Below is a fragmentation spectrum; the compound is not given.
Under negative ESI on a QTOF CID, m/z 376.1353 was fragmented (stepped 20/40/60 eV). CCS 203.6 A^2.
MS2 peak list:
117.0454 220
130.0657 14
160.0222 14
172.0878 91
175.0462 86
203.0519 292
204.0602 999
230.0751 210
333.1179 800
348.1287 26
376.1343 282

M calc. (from [M-H]-): 376.1353 + 1.0073 = 377.1426 Da
There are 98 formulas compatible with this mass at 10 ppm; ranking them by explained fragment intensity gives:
C13H18F3N7O3 +0.7 ppm, 100%
C19H19N7S +0.8 ppm, 100%
C16H20FN7OS -2.2 ppm, 100%
C16H26ClFN3O2P -2.5 ppm, 100%
C11H23N9O2S2 +2.6 ppm, 100%
Tie-break: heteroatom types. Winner C19H19N7S (+0.8 ppm, RDBE 14); runner-up C13H18F3N7O3 needs more element kinds.
Assigned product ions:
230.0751 C12H12N3S-, loss of C7H6N4
204.0602 C10H10N3S-, loss of C9H8N4
203.0519 C10H9N3S-, loss of C9H9N4
172.0878 C10H10N3-, loss of C9H8N4S
Annotation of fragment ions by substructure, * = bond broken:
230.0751 *C(C)Sc1nnc(-c2ccc(CC)cc2)[nH]1
204.0602 *Sc1nnc(-c2ccc(CC)cc2)[nH]1
203.0519 *Sc1nnc(-c2ccc(CC)cc2)[nH]1
172.0878 *c1nnc(-c2ccc(CC)cc2)[nH]1
These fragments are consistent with 5-(1-{[5-(4-ethylphenyl)-4H-1,2,4-triazol-3-yl]sulfanyl}ethyl)-1-phenyl-1H-1,2,3,4-tetrazole, C19H19N7S (CCc1ccc(-c2nnc(SC(C)c3nnnn3-c3ccccc3)[nH]2)cc1).
